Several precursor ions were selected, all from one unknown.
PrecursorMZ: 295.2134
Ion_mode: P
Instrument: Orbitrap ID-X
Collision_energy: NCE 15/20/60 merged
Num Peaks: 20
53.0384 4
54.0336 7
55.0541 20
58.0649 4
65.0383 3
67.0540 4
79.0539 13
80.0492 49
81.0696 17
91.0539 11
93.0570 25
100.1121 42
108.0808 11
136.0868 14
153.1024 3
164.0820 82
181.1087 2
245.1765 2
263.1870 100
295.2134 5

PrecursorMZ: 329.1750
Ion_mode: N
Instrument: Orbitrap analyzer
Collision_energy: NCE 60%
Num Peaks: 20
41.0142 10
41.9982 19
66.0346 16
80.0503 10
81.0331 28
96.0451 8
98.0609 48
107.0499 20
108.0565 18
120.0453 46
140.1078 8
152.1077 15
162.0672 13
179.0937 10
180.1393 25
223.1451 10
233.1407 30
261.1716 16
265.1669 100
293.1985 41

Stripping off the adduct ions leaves 294.2061 from 295.2134 as [M+H]+; 294.2056 from 329.1750 as [M+Cl]-.
FORMULA: C15H26N4O2
FRAGMENTS: from the [M+Cl]- precursor, 293.1985 C15H25N4O2-; 265.1669 C13H21N4O2-; 233.1407 C12H17N4O-; 98.0609 C5H8NO-; 81.0331 C3H3N3-
SMILES: CCC(CC)(CNC(=O)C1(Cc2cn[nH]n2)CCC1)OC
NAME: N-(2-ethyl-2-methoxybutyl)-1-[(1H-1,2,3-triazol-5-yl)methyl]cyclobutane-1-carboxamide
